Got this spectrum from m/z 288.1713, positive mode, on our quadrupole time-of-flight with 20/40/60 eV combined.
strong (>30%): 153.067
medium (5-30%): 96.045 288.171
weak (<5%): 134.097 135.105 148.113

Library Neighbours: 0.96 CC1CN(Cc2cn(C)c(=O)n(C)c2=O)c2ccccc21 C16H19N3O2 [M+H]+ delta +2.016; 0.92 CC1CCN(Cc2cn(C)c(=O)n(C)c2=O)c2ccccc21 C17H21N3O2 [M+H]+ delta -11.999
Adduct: [M+H]+
Neutral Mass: 287.1634
Formula: C16H21N3O2
Smiles: Cc1ccc(N(C)Cc2cn(C)c(=O)n(C)c2=O)c(C)c1
